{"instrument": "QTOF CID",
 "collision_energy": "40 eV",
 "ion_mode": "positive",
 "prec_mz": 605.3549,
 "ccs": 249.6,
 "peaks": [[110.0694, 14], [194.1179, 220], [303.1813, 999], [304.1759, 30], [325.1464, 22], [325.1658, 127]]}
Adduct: [2M+H]+
Neutral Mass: 302.1743
Formula: C16H22N4O2
Smiles: Cn1cc(N2CC(C(=O)N3CC(C4CC4)C3)CCC2=O)cn1
